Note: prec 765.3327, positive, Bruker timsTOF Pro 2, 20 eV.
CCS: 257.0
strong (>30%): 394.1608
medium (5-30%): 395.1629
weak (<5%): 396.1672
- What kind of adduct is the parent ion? [2M+Na]+
- Calculate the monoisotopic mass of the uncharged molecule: 371.1708
- Write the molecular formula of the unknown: C19H24F3NO3
